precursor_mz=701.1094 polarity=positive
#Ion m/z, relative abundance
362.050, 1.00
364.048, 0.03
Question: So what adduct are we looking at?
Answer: [2M+Na]+
Question: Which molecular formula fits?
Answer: C15H17NO4S2
Question: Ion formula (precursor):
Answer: C30H34N2NaO8S4+
Question: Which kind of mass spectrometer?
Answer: Bruker timsTOF Pro 2
Question: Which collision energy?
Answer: 40 eV
Question: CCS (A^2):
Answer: 244.6
